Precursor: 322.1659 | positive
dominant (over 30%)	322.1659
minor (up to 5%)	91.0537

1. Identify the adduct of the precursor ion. [M+H]+
2. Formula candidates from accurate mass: C14H24FNO6 (-0.4 ppm), C18H19N5O (-1.0 ppm), C12H24ClF4N3 (-2.7 ppm), C13H19F4N5 (+3.0 ppm), C17H23NO5 (+3.1 ppm); 12 CHNOPSFCl formulas within 5 ppm
3. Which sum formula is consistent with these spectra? C18H19N5O
4. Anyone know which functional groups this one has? amide, pyridine, pyrazole, pyrimidine
5. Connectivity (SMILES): n1ccccc1-c1cc2nc(C(=O)NC3CC3)cc(C(C)C)n2n1
6. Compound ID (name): N-CYCLOPROPYL-7-(PROPAN-2-YL)-2-(PYRIDIN-2-YL)PYRAZOLO[1,5-A]PYRIMIDINE-5-CARBOXAMIDE
7. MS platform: Orbitrap ID-X
8. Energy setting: 20% (normalized)
